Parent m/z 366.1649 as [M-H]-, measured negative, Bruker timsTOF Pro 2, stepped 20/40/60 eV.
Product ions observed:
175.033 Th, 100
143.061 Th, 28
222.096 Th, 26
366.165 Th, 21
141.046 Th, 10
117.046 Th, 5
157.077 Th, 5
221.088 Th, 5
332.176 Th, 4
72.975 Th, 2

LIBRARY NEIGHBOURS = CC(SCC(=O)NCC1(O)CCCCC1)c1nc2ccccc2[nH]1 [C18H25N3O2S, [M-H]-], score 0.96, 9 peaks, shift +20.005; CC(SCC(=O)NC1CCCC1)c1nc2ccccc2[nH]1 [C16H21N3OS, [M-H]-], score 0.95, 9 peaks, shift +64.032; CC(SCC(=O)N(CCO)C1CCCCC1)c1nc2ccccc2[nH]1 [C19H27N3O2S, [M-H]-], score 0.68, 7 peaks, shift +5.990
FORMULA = C21H25N3OS
FRAGMENTS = 222.096 C12H16NOS-; 175.033 C9H7N2S-; 143.061 C9H7N2-
SMILES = CC(CCc1ccccc1)NC(=O)CSC(C)c1nc2ccccc2[nH]1
